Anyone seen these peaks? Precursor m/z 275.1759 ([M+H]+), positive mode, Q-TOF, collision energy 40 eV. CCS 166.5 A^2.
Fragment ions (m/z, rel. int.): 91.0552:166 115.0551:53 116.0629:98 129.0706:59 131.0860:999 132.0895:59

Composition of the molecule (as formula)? C16H22N2O2. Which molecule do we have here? (2R,3S)-4-[(2,3-dihydro-1H-inden-5-yl)methyl]-2-methylmorpholine-3-carboxamide. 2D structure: CC1OCCN(Cc2ccc3c(c2)CCC3)C1C(N)=O.
